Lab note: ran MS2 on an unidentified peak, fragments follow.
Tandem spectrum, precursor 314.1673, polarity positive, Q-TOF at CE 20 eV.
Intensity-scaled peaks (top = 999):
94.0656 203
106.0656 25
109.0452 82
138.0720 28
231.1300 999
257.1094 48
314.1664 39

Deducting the [M+H]+ adduct from the precursor gives 314.1673 - 1.0073 = 313.1600 Da.
Candidate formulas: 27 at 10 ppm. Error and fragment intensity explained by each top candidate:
C12H28ClN3O2S +3.0 ppm, 76%
C18H20FN3O +3.1 ppm, 100%
C8H18F3N9O +4.4 ppm, 90%
C11H17F2N9 +8.1 ppm, 97%
C13H23N5O2S +8.9 ppm, 89%
Most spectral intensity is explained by C18H20FN3O; it sits at +3.1 ppm with RDBE 10.
Interpreting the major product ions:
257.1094 C15H14FN2O+, loss of C3H7N
231.1300 C14H16FN2+, loss of C4H5NO
109.0452 C7H6F+, loss of C11H15N3O; fluorobenzyl
94.0656 C6H8N+, loss of C12H13FN2O
Explained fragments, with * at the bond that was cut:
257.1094 *C(=O)N(CCc1ccccn1)Cc1ccc(F)cc1
231.1300 *N(CCc1ccccn1)Cc1ccc(F)cc1
109.0452 *Cc1ccc(F)cc1
94.0656 *Cc1ccccn1
These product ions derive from C1CC1NC(=O)N(CCc1ccccn1)Cc1ccc(F)cc1, molecular formula C18H20FN3O.
